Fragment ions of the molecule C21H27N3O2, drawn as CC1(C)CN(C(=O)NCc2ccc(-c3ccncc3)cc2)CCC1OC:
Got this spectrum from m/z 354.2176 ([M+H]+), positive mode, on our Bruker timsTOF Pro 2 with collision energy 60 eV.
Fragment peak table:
- 155.073 [3]
- 168.081 [6]
- 169.089 [100]
- 211.087 [59]
Collision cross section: 203.4
